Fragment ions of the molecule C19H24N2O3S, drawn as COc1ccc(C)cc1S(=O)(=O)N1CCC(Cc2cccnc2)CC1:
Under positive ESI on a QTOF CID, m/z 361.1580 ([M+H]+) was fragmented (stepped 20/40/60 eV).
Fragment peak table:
strong (>30%): 361.1591
medium (5-30%): 77.0394 91.0546 93.0704 118.0655 137.0603 175.1237 185.0275
weak (<5%): 82.0659 93.0577 94.0670 109.0652 120.0812 130.0655 132.0810
